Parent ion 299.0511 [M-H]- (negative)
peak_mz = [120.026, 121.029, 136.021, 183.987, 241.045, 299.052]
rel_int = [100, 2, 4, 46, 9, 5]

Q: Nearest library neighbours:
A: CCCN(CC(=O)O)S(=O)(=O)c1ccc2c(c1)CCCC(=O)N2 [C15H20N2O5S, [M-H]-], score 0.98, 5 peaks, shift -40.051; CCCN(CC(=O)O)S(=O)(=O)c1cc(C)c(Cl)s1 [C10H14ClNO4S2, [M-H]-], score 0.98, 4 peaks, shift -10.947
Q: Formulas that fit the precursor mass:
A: C12H13FN2O4S (+1.2 ppm), C10H15F3N2OS2 (+2.0 ppm), C13H14FO5P (+7.0 ppm), C18H8F4 (+7.2 ppm); 62 CHNOPSFCl formulas within 10 ppm
Q: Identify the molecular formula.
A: C12H13FN2O4S
Q: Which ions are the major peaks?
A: 241.045 C10H10FN2O2S-, 183.987 C7H3FNO2S-, 120.026 C7H3FN-
Q: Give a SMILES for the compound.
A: CCCN(CC(=O)O)S(=O)(=O)c1ccc(F)cc1C#N
Q: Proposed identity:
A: 2-(N-propyl-2-cyano-4-fluorobenzenesulfonamido)acetic acid
Q: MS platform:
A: Bruker timsTOF Pro 2
Q: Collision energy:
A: stepped 20/40/60 eV
Q: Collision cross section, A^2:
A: 162.3
